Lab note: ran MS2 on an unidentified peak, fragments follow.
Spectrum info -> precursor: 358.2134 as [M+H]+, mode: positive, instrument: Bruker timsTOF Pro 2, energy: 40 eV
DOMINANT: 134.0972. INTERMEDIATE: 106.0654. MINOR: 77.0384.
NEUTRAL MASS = 357.2052
PRECURSOR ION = C20H28N3O3+
FRAGMENTS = 134.0972 C9H12N+; 106.0654 C7H8N+
FORMULA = C20H27N3O3
RDBE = 9
GROUPS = amide, imide, aniline nitrogen, benzene ring
SMILES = CCN(CC(=O)NC1CCC(N2C(=O)CCC2=O)CC1)c1ccccc1
